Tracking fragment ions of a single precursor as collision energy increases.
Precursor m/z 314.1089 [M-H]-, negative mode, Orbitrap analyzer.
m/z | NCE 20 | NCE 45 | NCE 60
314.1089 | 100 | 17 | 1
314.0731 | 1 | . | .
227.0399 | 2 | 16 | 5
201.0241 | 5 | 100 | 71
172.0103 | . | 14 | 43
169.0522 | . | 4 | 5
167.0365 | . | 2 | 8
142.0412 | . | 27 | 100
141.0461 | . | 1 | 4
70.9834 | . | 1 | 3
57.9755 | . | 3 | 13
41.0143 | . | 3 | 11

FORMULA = C15H17N5OS
SMILES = c1ccc2c(c1)[nH]c1nc(SCCN3CCOCC3)nnc12
